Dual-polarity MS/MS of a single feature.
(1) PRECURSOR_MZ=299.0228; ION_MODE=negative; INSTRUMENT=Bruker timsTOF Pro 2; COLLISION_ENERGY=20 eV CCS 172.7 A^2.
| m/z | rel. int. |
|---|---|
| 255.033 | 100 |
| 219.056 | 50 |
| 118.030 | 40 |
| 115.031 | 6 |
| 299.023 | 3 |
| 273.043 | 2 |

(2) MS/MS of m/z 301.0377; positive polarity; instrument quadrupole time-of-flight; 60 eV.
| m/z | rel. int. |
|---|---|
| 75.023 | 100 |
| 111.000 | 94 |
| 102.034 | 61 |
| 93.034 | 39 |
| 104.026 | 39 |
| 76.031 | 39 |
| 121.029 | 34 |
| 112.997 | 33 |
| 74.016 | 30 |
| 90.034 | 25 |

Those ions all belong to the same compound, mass 300.0301 from 299.0228 as [M-H]-; 300.0304 from 301.0377 as [M+H]+.
- What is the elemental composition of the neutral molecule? C15H9ClN2O3
- MS2 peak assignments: from the [M-H]- precursor, 255.033 C14H8ClN2O-, 219.056 C14H7N2O-, 115.031 C7H3N2-
- 2D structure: O=C(O)c1ccccc1-c1nc(-c2cccc(Cl)c2)no1
